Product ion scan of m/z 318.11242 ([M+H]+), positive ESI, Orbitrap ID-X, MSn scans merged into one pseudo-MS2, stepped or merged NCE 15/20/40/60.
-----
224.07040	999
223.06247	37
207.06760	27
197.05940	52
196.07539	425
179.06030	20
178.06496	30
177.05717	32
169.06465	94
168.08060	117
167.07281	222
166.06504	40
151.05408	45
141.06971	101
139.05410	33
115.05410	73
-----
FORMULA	C20H15NO3
CLASS	Indolines
SMILES	O=C1Nc2ccccc2C1(c1ccc(O)cc1)c1ccc(O)cc1
NAME	Oxyphenisatin
